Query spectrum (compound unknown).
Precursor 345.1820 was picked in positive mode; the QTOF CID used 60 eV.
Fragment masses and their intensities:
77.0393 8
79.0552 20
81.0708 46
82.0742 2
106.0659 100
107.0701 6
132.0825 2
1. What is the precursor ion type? [M+H]+
2. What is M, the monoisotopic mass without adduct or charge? 344.1736
3. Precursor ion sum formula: C19H25N2O4+
4. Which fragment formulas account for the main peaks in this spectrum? 106.0659 C7H8N+, 81.0708 C6H9+, 79.0552 C6H7+
5. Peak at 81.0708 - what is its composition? C6H9+
6. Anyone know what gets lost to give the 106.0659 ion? C12H17NO4
7. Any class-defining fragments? 77.0393 = phenyl
8. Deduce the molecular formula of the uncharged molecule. C19H24N2O4
9. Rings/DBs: 9
10. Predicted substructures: ester, imide, methoxy, aniline nitrogen, benzene ring
11. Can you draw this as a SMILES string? O=C1NC(=O)CC1Cc1ccc(NC2CCC(C(=O)OC)CC2)cc1
